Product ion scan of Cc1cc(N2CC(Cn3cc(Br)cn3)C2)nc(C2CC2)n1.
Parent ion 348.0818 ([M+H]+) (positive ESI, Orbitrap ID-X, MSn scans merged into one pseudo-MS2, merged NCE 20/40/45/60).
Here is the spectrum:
intense: 150.102; 162.102; 198.986; 202.134; 348.081. moderate: 42.034; 54.034; 68.049; 80.037; 83.060; 133.076; 158.955.
